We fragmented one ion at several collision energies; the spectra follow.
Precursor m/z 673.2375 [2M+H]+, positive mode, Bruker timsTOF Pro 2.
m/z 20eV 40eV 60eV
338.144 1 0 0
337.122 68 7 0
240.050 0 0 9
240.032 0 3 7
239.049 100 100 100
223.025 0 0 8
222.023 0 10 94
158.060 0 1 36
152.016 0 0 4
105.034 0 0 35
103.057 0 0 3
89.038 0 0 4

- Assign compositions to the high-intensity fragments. 337.122 C16H21N2O4S+, 239.049 C10H11N2O3S+, 222.023 C10H8NO3S+, 158.060 C10H8NO+
- Determine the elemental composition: C16H20N2O4S
- Structure, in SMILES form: Cc1nc(S(=O)(=O)NC2(C)CCOCC2)c(-c2ccccc2)o1
